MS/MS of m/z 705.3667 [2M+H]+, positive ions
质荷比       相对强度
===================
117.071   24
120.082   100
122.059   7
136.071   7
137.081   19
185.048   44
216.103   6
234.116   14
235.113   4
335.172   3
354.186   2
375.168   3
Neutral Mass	352.1787
Formula	C21H24N2O3
Fragments	234.116 C13H16NO3+, 216.103 C13H14NO2+, 120.082 C8H10N+, 117.071 C9H9+
Name	N-(3-hydroxy-2-phenylpropyl)-1-(4-methylphenyl)-5-oxopyrrolidine-3-carboxamide
Smiles	Cc1ccc(N2CC(C(=O)NCC(CO)c3ccccc3)CC2=O)cc1
Instrument	Bruker timsTOF Pro 2
Collision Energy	60 eV
Ccs	267.8
